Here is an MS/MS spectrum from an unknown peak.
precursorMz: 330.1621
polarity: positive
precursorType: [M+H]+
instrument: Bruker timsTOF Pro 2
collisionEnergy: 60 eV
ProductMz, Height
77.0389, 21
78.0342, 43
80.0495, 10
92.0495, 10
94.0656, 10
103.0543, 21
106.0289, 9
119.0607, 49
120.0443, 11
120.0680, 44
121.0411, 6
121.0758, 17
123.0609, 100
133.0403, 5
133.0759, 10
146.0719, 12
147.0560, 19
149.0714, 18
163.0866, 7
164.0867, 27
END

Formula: C18H20FN3O2
Smiles: Cc1ccc(CNC(=O)c2ccc(N3CCOCC3)nc2)cc1F
